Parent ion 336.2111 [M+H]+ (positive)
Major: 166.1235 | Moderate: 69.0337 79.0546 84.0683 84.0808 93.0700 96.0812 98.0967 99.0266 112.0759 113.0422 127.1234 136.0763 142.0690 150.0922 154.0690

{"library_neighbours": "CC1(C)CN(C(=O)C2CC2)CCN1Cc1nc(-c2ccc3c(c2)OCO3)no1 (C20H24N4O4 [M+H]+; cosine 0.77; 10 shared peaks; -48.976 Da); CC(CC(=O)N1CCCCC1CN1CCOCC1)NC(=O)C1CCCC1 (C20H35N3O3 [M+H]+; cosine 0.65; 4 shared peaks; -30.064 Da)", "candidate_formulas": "C18H29N3OS (+2.1 ppm), C16H34NO2PS (-2.9 ppm), C17H31ClFNO2 (+3.2 ppm), C16H31FNO3P (+3.8 ppm), C15H33N3OS2 (-8.0 ppm); 21 CHNOPSFCl formulas within 10 ppm", "formula": "C18H29N3OS", "fragments": "166.1235 C10H16NO+, 154.0690 C8H12NS+, 127.1234 C7H15N2+, 98.0967 C6H12N+, 69.0337 C4H5O+", "groups": "amide; tertiary amine; piperazine; thiazole", "smiles": "CC(C)(C)c1csc(CN2CCN(C(=O)C3CC3)CC2(C)C)n1", "name": "1-[(4-tert-butyl-1,3-thiazol-2-yl)methyl]-4-cyclopropanecarbonyl-2,2-dimethylpiperazine", "instrument": "Bruker timsTOF Pro 2", "collision_energy": "60 eV", "ccs": "185.0"}
